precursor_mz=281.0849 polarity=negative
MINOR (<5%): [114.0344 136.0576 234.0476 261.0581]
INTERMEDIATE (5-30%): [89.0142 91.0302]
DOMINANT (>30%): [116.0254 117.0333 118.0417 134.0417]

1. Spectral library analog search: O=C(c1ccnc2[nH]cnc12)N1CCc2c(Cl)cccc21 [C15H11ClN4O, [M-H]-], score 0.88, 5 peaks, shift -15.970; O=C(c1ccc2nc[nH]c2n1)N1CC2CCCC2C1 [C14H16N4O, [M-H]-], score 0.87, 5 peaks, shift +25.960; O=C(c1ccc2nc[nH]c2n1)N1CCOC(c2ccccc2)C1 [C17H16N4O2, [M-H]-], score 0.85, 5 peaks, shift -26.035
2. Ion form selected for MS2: [M-H]-
3. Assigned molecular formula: C15H11FN4O
4. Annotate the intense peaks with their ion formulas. 136.0576 C8H7FN-, 134.0417 C8H5FN-, 116.0254 C6H2N3-
5. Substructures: amide, benzene ring, pyridine, imidazole, aryl fluoride
6. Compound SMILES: O=C(c1ccnc2nc[nH]c12)N1CCc2ccc(F)cc21
7. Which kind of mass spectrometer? Bruker timsTOF Pro 2
8. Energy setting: 60 eV
9. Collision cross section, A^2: 163.2
